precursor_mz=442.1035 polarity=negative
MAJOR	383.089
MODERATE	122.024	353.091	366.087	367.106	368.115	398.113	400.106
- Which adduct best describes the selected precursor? [M-H]-
- Exact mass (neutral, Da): 443.1117
- Which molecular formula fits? C24H17N3O6
- What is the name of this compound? QNZ46
- Identify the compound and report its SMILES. COc1ccc2nc(C=Cc3cccc([N+](=O)[O-])c3)n(-c3ccc(C(=O)O)cc3)c(=O)c2c1
- MS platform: Orbitrap ID-X
- Which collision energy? NCE 30
